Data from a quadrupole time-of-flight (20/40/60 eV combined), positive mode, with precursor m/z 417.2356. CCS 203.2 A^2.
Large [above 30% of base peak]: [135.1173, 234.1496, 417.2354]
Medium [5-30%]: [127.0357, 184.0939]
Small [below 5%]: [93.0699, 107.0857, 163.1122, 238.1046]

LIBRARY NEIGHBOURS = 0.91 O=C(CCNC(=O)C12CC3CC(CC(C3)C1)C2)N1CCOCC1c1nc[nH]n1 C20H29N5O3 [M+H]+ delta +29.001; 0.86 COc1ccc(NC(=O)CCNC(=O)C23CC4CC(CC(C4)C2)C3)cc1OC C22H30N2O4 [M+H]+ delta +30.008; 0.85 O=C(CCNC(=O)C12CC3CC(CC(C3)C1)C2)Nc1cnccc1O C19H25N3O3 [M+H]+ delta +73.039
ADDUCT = [M+H]+
CANDIDATE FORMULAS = C15H32F3N6O2P (+1.6 ppm), C24H30F2N2O2 (+1.9 ppm), C18H37FO7S (+9.4 ppm); 88 CHNOPSFCl formulas within 10 ppm
FORMULA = C24H30F2N2O2
SMILES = O=C(CCNC(=O)C12CC3CC(CC(C3)C1)C2)N(Cc1c(F)cccc1F)C1CC1
